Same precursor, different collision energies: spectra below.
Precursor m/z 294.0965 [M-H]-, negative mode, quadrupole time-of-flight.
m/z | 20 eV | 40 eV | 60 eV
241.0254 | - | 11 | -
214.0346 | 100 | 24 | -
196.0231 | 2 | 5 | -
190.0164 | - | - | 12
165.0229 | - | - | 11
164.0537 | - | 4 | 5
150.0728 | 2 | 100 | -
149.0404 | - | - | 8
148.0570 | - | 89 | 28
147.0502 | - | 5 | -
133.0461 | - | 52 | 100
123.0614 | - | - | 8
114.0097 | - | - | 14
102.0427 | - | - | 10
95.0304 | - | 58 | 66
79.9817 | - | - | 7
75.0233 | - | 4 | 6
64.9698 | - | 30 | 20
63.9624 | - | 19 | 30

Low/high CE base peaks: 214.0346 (C9H9FNO2S-) / 133.0461 (C9H6F-).
- Write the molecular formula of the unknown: C15H18FNO2S
- 2D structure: C=CCC1(S(=O)(=O)NC2CCc3cc(F)ccc32)CC1
- What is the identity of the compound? N-(5-fluoro-2,3-dihydro-1H-inden-1-yl)-1-(prop-2-en-1-yl)cyclopropane-1-sulfonamide
